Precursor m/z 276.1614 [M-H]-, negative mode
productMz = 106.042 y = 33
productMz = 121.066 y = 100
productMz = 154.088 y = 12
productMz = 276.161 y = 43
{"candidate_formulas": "C16H23NO3 (+3.2 ppm), C10H24N5O2P (+6.9 ppm), C13H27NO3S (-9.0 ppm); 10 CHNOPSFCl formulas within 10 ppm", "formula": "C16H23NO3", "fragments": "154.088 C8H12NO2-; 121.066 C8H9O-; 106.042 C7H6O-", "smiles": "CCc1cccc(OCCN2CCCC(C(=O)O)C2)c1", "instrument": "Bruker timsTOF Pro 2", "collision_energy": "20/40/60 eV combined", "ccs": "167.6"}
